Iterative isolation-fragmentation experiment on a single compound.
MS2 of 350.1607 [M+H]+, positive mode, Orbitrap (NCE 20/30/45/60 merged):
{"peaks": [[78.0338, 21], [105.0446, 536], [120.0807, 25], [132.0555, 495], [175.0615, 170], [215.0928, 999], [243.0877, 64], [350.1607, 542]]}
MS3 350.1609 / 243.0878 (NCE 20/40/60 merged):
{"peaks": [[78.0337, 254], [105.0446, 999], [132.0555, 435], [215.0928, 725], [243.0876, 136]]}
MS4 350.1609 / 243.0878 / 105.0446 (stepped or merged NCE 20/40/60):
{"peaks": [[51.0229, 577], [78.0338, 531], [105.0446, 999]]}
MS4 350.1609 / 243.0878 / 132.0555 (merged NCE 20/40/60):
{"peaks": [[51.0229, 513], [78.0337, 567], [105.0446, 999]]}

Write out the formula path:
C19H20N5O2+, minus C7H9N gives C12H11N4O2+, minus C5H5NO2 gives C7H6N3+
Elemental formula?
C19H19N5O2
Any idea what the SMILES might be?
O=C(Cn1nc(-c2cccnc2)n(C2CC2)c1=O)Nc1ccccc1C
